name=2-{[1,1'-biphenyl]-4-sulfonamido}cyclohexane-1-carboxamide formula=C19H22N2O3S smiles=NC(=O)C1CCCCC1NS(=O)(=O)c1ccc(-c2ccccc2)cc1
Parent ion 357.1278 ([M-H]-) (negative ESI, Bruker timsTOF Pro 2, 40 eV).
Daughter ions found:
intermediate, 5–30 %: [167.087 / 169.066 / 266.154 / 357.129 [C19H21N2O3S-]]
dominant, > 30 %: [153.071 [C12H9-] / 168.083 / 217.033 [C12H9O2S-] / 232.044 [C12H10NO2S-]]
CCS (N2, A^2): 190.7
